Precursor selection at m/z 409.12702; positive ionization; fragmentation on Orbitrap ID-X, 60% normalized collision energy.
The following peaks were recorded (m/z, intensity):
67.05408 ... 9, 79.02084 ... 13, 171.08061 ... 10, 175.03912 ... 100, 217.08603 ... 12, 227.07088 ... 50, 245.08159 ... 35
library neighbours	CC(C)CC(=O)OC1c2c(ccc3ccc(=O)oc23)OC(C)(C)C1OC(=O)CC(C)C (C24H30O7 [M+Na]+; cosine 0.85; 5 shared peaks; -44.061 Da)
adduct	[M+Na]+
candidate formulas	C16H25F3O5S (+0.8 ppm), C17H21F3N4OS (-2.6 ppm), C21H22O7 (+3.2 ppm), C13H26N2O9S (+4.9 ppm); 66 CHNOPSFCl formulas within 5 ppm
formula	C21H22O7
precursor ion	C21H22NaO7+
rdbe	11
class	Coumarins and derivatives / Pyranocoumarins
smiles	CC=C(C)C(=O)OC1c2c(ccc3ccc(=O)oc23)OC(C)(C)C1OC(C)=O
name	Pteryxin
